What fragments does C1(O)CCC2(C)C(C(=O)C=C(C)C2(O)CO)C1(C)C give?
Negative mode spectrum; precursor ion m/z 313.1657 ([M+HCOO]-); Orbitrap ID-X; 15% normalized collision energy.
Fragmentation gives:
s over 30%:
44.9980,235.1331 [C14H19O3-],237.1487 [C14H21O3-],267.1589 [C15H23O4-],313.1640
m 5 to 30%:
97.0658 [C6H9O-],189.1281 [C13H17O-],251.1278 [C14H19O4-]
w up to 5%:
111.0451 [C6H7O2-]
